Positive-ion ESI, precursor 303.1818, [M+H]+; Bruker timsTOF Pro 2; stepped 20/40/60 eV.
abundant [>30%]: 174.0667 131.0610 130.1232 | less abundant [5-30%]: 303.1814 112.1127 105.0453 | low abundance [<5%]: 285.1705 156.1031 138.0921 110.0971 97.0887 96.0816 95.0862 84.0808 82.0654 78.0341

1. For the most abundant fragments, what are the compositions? 174.0667 C9H8N3O+; 131.0610 C8H7N2+; 130.1232 C7H16NO+
2. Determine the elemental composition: C16H22N4O2
3. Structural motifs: alcohol, urea, pyridine, pyrrolidine, imidazole
4. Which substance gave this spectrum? 2-(2-hydroxypropan-2-yl)-N-({imidazo[1,2-a]pyridin-2-yl}methyl)pyrrolidine-1-carboxamide
5. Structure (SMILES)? CC(C)(O)C1CCCN1C(=O)NCc1cn2ccccc2n1
